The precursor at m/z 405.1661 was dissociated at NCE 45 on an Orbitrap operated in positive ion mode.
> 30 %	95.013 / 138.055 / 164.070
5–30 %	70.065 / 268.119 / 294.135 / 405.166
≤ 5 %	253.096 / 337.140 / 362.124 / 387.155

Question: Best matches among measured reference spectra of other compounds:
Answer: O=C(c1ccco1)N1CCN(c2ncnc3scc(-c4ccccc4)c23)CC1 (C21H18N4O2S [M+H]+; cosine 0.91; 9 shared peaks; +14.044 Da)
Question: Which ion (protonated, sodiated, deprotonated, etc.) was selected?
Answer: [M+H]+
Question: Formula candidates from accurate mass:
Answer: C21H20N6O3 (-2.1 ppm), C14H25FN8OS2 (+2.8 ppm), C22H29O3PS (+3.3 ppm), C15H33ClN2O4S2 (+4.4 ppm), C11H29N6O6PS (-4.6 ppm); 72 CHNOPSFCl formulas within 5 ppm
Question: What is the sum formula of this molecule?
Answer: C21H20N6O3
Question: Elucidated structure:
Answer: COc1ccc(-n2ncc3c(N4CCN(C(=O)c5ccco5)CC4)ncnc32)cc1
